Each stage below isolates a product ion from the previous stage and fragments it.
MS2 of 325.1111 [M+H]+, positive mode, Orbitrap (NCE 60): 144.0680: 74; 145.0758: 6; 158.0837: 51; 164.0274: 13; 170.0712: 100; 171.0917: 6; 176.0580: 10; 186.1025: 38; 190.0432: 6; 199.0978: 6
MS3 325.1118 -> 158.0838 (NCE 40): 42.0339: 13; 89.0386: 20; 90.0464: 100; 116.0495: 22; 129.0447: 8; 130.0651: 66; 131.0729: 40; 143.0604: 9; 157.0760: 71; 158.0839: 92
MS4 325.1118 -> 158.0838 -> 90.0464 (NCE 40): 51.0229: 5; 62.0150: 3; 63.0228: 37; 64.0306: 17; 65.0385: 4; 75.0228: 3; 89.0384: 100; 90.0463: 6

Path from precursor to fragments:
C17H17N4OS+ -(C7H7N2OS)-> C10H10N2+
Formula: C17H16N4OS
Smiles: C(C(=O)NN=C(C)c1ccc(-n2ccnc2)cc1)c1cccs1
